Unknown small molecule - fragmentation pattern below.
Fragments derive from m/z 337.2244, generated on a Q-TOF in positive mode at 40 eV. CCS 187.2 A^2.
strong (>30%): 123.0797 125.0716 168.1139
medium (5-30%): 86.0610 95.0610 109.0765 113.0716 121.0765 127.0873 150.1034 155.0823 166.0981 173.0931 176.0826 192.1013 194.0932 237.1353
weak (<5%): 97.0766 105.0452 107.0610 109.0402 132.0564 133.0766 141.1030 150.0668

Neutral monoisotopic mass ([M+H]+): 337.2244 - 1.0073 = 336.2171 Da
At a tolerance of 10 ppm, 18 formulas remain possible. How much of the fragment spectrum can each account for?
C17H28N4O3 +2.9 ppm, 98%
C11H29N8O2P +6.0 ppm, 66%
C10H25FN10O2 +7.5 ppm, 76%
C17H28N4O3 is favoured by the fragmentation data (+2.9 ppm; RDBE 6).
The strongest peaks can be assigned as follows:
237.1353 C11H17N4O2+, loss of C6H12O
194.0932 C9H12N3O2+, loss of C8H17NO
168.1139 C8H14N3O+, loss of C9H15NO2
166.0981 C8H12N3O+, loss of C9H17NO2
125.0716 C6H9N2O+, loss of C11H20N2O2
123.0797 C8H11O+, loss of C9H18N4O2
113.0716 C5H9N2O+, loss of C12H20N2O2
109.0765 C6H9N2+, loss of C11H20N2O3
95.0610 C5H7N2+, loss of C12H22N2O3
With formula C17H28N4O3, the structure that explains the spectrum is Cn1cc(C2CN(C(=O)NCCOC3CCCCC3)CCO2)cn1.
